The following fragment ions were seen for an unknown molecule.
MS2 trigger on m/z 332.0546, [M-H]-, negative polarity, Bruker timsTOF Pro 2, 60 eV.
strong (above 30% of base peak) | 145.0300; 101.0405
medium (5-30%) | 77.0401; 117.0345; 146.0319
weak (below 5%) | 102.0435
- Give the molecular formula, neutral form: C17H10F3NO3
- Give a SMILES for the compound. O=C(Nc1cccc(C(F)(F)F)c1)c1cc(=O)c2ccccc2o1
